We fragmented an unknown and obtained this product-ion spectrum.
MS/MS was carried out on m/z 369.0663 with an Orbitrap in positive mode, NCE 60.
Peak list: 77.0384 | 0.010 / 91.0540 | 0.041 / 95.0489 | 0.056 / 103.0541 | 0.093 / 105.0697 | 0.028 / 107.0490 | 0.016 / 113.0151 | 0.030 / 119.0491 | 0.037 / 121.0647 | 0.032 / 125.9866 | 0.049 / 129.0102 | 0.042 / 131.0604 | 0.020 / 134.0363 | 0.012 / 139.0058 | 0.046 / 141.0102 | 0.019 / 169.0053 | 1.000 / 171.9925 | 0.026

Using [M+H]+, the arithmetic 369.0663 - 1.0073 gives 368.0590 Da for M.
5 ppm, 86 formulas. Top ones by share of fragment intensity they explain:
C11H18Cl2N6O2S +0.3 ppm, 100%
C13H15ClF2N2O6 +1.0 ppm, 100%
C12H15F2N2O7P +1.4 ppm, 100%
C15H17N2O5PS -1.5 ppm, 100%
C16H17ClN2O4S -2.0 ppm, 100%
In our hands C16H17ClN2O4S and C11H18Cl2N6O2S covered the product ions equally; we went with C16H17ClN2O4S (-2.0 ppm, RDBE 9).
Key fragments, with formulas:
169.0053 C8H6ClO2+, loss of C8H12N2O2S
129.0102 C6H6ClO+, loss of C10H12N2O3S
125.9866 C6H3ClO+, loss of C10H15N2O3S
103.0541 C8H7+, loss of C8H11ClN2O4S
91.0540 C7H7+, loss of C9H11ClN2O4S; benzyl/tropylium
Which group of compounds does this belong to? Benzenoids > Benzene and substituted derivatives > Benzenesulfonamides
Solution: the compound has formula C16H17ClN2O4S and SMILES COc1ccc(Cl)cc1C(=O)NCCc1ccc(S(N)(=O)=O)cc1.
